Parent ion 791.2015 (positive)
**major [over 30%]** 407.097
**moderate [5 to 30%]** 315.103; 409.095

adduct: [2M+Na]+
formula: C16H18F2N4O3S
instrument: Bruker timsTOF Pro 2
collision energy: 60 eV
ccs: 271.5
